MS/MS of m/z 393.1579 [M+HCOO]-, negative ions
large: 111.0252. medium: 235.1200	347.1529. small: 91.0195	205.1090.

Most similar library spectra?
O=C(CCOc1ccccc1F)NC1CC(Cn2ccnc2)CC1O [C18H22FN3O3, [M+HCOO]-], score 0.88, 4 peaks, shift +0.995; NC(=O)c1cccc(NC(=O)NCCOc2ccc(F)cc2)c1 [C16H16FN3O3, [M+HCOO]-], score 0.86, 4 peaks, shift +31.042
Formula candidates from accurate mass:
C17H21FN4O3 (-0.2 ppm), C12H22ClFN8O (+2.3 ppm), C14H27F3O4S (+4.3 ppm), C14H28ClF3N2S (-4.8 ppm), C10H26F2N6OS2 (+5.6 ppm); 60 CHNOPSFCl formulas within 10 ppm
Which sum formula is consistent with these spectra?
C17H21FN4O3
Which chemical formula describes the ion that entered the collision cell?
C18H22FN4O5-
What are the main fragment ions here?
347.1529 C17H20FN4O3-, 235.1200 C11H15N4O2-, 205.1090 C10H13N4O-, 111.0252 C6H4FO-
Q: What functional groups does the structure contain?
alcohol, benzene ring, morpholine, pyrimidine, aryl fluoride
Resolved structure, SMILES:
OC(CNc1cc(N2CCOCC2)ncn1)COc1ccc(F)cc1
Record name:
1-(4-fluorophenoxy)-3-{[6-(morpholin-4-yl)pyrimidin-4-yl]amino}propan-2-ol
Instrument:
Bruker timsTOF Pro 2
CE:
20/40/60 eV combined
Collision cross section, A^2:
193.7
